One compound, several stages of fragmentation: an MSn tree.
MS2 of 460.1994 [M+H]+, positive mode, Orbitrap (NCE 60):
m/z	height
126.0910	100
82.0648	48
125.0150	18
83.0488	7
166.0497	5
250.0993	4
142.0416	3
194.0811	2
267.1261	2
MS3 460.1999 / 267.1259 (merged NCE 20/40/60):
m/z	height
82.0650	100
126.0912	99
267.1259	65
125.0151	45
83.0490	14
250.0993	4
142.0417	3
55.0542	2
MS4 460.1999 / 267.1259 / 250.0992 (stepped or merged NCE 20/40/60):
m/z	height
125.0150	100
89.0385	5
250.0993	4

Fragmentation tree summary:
C24H31ClN3O4+, minus C10H11NO3 gives C14H20ClN2O+, minus H3N gives C14H17ClNO+
Formula: C24H30ClN3O4
Smiles: c1cccc(Cl)c1CNC(=O)CC1CCN(C(=O)c2[nH]c(C)c(C(=O)OCC)c2C)CC1
